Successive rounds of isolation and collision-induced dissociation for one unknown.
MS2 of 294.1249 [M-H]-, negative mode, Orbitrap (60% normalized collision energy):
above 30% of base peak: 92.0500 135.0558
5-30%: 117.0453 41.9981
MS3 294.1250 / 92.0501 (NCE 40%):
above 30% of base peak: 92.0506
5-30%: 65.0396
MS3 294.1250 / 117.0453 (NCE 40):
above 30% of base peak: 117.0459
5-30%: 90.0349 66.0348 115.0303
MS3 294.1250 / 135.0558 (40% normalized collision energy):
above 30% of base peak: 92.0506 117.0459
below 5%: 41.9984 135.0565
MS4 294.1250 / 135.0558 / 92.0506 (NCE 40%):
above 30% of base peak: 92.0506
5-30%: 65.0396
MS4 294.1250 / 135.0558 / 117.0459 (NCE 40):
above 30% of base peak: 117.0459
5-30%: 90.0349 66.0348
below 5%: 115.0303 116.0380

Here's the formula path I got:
C17H16N3O2-, minus C11H10N2O2 gives C6H6N-
C17H16N3O2-, minus C10H11NO2 gives C7H5N2-
C17H16N3O2-, minus C10H9NO gives C7H7N2O-, minus CHNO gives C6H6N-
C17H16N3O2-, minus C10H9NO gives C7H7N2O-, minus H2O gives C7H5N2-
Molecular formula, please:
C17H17N3O2
Candidate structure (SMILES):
O=C(Nc1ccc(C(N)=O)cc1)C1Cc2ccccc2CN1
